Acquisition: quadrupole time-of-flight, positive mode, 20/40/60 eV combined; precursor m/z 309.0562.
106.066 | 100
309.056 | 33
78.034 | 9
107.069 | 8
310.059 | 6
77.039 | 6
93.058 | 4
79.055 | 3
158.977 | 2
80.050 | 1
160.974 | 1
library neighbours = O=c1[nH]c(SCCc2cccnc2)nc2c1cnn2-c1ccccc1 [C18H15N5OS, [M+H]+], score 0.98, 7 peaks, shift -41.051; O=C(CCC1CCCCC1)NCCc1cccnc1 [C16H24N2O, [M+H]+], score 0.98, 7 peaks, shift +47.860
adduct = [M+H]+
formula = C15H14Cl2N2O
smiles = O=C(Cc1c(Cl)cccc1Cl)NCCc1cccnc1
